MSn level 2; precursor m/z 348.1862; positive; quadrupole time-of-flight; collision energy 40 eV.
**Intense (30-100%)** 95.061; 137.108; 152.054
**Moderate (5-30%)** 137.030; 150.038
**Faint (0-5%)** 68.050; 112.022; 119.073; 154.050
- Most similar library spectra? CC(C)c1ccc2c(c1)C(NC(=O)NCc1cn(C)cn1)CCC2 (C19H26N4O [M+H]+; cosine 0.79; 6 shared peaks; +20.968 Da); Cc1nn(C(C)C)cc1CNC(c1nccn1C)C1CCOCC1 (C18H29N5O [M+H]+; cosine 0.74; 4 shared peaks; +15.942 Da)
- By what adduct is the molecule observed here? [M+H]+
- what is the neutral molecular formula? C17H25N5OS
- Assign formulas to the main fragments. 152.054 C8H10NS+; 150.038 C8H8NS+; 137.108 C8H13N2+; 137.030 C7H7NS+; 95.061 C5H7N2+
- What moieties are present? urea; pyrazole; thiazole
- Give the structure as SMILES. Cc1csc(C(NC(=O)NC(C)c2cnn(C(C)C)c2)C2CC2)n1
